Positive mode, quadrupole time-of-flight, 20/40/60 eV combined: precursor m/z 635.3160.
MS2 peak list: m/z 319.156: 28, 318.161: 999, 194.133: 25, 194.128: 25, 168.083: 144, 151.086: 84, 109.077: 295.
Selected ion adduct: [2M+H]+. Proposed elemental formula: C17H20FN3O2. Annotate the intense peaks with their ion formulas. 318.161 C17H21FN3O2+, 151.086 C8H11N2O+. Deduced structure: Cc1n[nH]c(C)c1CCC(=O)N1CCOc2ccc(F)cc2C1.
